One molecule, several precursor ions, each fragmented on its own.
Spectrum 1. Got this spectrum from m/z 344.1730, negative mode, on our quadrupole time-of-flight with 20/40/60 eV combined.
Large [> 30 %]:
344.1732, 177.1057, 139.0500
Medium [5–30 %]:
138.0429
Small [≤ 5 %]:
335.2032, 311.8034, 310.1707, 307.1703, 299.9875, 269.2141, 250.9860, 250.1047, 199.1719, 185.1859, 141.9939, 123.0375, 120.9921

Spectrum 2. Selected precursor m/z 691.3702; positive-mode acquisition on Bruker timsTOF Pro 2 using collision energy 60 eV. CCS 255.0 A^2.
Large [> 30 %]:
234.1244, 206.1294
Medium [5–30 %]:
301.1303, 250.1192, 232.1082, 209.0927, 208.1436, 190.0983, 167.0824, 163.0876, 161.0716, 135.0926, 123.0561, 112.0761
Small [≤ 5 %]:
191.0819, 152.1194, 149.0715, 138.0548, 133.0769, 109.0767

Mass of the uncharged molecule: 345.1803 from 344.1730 as [M-H]-; 345.1815 from 691.3702 as [2M+H]+.
What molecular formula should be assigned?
C17H23N5O3
Formula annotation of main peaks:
from the [M-H]- precursor, 177.1057 C10H13N2O-
Identify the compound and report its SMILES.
Cc1c(C2C(C(=O)Nc3c(C)noc3C)CC(=O)N2CC)cnn1C
